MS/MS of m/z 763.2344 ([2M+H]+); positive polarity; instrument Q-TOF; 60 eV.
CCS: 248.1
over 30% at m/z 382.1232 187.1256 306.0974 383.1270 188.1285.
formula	C18H18F3N3OS
smiles	CCC(C)C(NC(=O)c1cscc1C(F)(F)F)c1nc2ccccc2[nH]1
name	N-[1-(1H-1,3-benzodiazol-2-yl)-2-methylbutyl]-4-(trifluoromethyl)thiophene-3-carboxamide
